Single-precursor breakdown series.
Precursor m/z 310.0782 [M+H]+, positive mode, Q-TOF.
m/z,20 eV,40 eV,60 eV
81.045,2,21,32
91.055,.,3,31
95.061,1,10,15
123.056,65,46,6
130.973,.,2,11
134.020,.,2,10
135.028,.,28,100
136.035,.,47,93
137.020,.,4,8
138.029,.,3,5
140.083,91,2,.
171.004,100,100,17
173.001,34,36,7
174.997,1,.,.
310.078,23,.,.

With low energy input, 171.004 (C8H8ClS+) is the prominent product ion; with high energy input, 135.028 (C8H7S+) is.
FRAGMENTS: 171.004 C8H8ClS+; 140.083 C6H10N3O+; 136.035 C8H8S+; 135.028 C8H7S+; 134.020 C8H6S+; 130.973 C5H4ClS+; 123.056 C6H7N2O+; 95.061 C5H7N2+
FORMULA: C14H16ClN3OS
SMILES: O=C(CCc1c[nH]cn1)NC1CCCc2sc(Cl)cc21
